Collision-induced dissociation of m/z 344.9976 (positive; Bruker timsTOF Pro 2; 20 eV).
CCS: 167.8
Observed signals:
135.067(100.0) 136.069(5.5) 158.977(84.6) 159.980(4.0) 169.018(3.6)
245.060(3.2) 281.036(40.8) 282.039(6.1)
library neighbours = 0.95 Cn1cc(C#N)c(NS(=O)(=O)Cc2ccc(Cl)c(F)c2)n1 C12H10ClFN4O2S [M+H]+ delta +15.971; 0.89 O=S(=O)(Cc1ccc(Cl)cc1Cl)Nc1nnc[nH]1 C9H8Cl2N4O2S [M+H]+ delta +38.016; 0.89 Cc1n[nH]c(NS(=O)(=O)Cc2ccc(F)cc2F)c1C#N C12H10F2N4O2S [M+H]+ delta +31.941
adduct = [M+H]+
formula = C12H10Cl2N4O2S
fragments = 158.977 C7H5Cl2+
smiles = N(c1nn(C)cc1C#N)S(=O)(=O)Cc1ccc(Cl)cc1Cl
